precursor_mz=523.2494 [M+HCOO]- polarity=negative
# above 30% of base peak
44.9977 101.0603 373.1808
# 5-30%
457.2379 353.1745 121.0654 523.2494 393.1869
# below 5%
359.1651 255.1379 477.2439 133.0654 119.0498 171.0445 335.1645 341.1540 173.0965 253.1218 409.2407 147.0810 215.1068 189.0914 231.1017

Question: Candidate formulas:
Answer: C17H38Cl2F2N8O (-0.4 ppm), C15H39N6O9P (-0.9 ppm), C27H36F2O5 (-3.9 ppm), C22H36F2N2O7 (+4.5 ppm), C19H38ClF3N4O4 (-4.5 ppm); 88 CHNOPSFCl formulas within 5 ppm
Question: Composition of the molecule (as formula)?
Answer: C27H36F2O5
Question: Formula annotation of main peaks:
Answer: 457.2379 C27H34FO5-, 101.0603 C5H9O2-, 44.9977 CHO2-
Question: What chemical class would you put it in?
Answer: Steroids and steroid derivatives / Pregnane steroids
Question: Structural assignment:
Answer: O(CC(=O)C1C(C)CC2C3CC(F)C4=CC(=O)C=CC4(C)C3(F)C(O)CC21C)C(=O)CCCC
Question: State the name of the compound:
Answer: diflucortolone valerate
Question: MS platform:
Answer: Orbitrap ID-X, MSn scans merged into one pseudo-MS2
Question: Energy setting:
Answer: stepped or merged NCE 20/30/40/60
